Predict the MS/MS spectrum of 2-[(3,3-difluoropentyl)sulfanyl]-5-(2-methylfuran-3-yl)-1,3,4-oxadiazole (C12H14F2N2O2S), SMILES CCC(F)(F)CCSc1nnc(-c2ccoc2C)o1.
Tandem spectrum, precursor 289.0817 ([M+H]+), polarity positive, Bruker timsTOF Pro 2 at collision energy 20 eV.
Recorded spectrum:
183.0230 100
289.0824 76
269.0761 26
108.0446 22
87.0607 13
149.0350 9
140.0168 8
139.0395 5
109.0288 5
246.0764 5
119.0328 4
113.0061 4
CCS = 160.8
